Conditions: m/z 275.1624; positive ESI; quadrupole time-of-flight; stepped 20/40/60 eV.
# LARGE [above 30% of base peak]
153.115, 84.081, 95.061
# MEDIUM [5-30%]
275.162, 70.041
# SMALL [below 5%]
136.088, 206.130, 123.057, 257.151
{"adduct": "[M+H]+", "neutral_mass": "274.1542", "formula": "C13H18N6O", "diagnostic_ions": "84.081 = tetrahydropyridinium (piperidine type)", "smiles": "Cn1cc(CC(=O)N2CCCCC2c2nc[nH]n2)cn1"}
